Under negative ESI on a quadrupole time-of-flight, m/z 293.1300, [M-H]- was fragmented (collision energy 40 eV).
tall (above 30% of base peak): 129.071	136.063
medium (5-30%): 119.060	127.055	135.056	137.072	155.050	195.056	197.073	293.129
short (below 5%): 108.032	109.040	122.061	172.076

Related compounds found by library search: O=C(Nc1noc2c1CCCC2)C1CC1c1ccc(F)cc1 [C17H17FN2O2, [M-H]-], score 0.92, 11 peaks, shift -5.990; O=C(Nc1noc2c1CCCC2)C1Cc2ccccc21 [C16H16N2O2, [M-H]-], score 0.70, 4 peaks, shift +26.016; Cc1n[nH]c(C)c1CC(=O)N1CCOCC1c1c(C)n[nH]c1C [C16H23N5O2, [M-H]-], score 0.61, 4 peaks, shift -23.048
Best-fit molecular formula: C18H18N2O2
Major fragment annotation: 197.073 C12H9N2O-, 195.056 C12H7N2O-, 137.072 C7H9N2O-, 136.063 C7H8N2O-, 135.056 C7H7N2O-, 129.071 C10H9-, 127.055 C10H7-, 119.060 C7H7N2-
Proposed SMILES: O=C(Nc1noc2c1CCCC2)C1C2Cc3ccccc3C21
